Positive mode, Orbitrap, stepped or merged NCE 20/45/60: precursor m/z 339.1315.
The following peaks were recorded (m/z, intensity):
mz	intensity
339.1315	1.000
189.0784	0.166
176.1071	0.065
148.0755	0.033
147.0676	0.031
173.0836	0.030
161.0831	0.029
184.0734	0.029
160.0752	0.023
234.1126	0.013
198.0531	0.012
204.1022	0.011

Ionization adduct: [M+Na]+
What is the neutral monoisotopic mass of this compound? 316.1423
PRECURSOR_FORMULA: C17H20N2NaO4+
What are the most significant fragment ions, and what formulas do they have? 189.0784 C11H11NO2+, 176.1071 C11H14NO+, 148.0755 C9H10NO+, 147.0676 C9H9NO+
Give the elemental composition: C17H20N2O4
What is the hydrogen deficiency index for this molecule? 9
Functional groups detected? amide; methoxy; benzene ring
Please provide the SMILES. o1nc(COCC(=O)N2CCCc3cccc(OC)c32)cc1C
